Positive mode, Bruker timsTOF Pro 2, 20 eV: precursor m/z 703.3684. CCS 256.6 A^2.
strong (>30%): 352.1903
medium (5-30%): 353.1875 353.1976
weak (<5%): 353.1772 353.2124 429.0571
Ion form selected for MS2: [2M+H]+. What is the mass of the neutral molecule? 351.1808. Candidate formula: C18H21N7O.
